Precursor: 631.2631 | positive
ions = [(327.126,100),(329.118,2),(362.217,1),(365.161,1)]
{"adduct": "[2M+Na]+", "neutral_mass": "304.1358", "formula": "C15H20N4OS", "fragments": "327.126 C15H20N4NaOS+", "instrument": "Bruker timsTOF Pro 2", "collision_energy": "40 eV", "ccs": "252.3"}
